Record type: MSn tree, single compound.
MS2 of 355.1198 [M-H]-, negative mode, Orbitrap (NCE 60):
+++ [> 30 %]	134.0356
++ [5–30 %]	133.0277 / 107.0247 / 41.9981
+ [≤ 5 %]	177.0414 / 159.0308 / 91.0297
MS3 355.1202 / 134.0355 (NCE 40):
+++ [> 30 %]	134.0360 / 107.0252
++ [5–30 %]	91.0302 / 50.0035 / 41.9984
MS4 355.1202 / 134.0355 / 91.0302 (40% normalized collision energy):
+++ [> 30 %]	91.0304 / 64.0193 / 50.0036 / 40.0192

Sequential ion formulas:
C21H15N4O2-, minus C15H11NO gives C6H4N3O-, minus CHNO gives C5H3N2-
Which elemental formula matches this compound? C21H16N4O2. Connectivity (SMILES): O=C(c1ccc2[nH]c(=O)[nH]c2n1)N1Cc2ccccc2-c2ccccc2C1.
